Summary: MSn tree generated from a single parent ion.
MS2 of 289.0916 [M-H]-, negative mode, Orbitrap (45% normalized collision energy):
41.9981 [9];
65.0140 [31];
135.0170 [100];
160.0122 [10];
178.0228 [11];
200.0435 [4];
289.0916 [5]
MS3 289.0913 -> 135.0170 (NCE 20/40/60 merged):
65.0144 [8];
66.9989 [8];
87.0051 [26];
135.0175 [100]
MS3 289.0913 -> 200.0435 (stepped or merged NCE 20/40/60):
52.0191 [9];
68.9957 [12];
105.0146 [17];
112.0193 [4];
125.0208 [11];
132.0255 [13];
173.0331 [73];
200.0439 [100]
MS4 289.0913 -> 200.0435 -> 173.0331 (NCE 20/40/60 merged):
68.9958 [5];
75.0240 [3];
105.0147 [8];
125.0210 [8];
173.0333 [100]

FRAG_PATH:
C11H12F3N4O2- -(C7H10N2O2)-> C4H2F3N2-
C11H12F3N4O2- -(C3H7NO2)-> C8H5F3N3- -(CHN)-> C7H4F3N2-
formula: C11H13F3N4O2
smiles: NC(=O)C1CCCN(C(=O)c2cc(C(F)(F)F)[nH]n2)C1
name: 1-[3-(trifluoromethyl)-1H-pyrazole-5-carbonyl]piperidine-3-carboxamide
